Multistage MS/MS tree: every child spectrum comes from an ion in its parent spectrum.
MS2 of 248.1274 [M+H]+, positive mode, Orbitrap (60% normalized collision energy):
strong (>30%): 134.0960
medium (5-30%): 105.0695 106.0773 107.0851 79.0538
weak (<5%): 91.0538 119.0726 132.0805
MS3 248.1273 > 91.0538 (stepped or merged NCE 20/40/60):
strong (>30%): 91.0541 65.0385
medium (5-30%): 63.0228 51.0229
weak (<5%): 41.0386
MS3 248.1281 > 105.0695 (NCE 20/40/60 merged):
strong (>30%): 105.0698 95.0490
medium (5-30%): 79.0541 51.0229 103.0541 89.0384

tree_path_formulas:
C14H18NO3+ -(C7H11NO3)-> C7H7+
C14H18NO3+ -(C6H9NO3)-> C8H9+
{"formula": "C14H17NO3", "smiles": "Cc1ccc(N2CC(C(=O)O)CCC2=O)cc1C"}
